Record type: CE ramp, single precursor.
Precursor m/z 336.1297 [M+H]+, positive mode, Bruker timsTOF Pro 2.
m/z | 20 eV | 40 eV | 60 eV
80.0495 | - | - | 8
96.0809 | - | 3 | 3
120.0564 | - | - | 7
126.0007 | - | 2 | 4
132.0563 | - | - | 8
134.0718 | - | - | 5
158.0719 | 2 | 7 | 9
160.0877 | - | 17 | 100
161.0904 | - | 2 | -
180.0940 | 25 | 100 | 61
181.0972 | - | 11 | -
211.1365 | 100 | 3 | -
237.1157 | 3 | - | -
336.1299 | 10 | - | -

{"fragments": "211.1365 C10H16FN4+, 180.0940 C9H11FN3+", "formula": "C15H18FN5OS", "smiles": "CN(CC1CC(F)CN1c1cccnn1)C(=O)Nc1ccsc1", "name": "3-{[(2S,4S)-4-fluoro-1-(pyridazin-3-yl)pyrrolidin-2-yl]methyl}-3-methyl-1-(thiophen-3-yl)urea"}
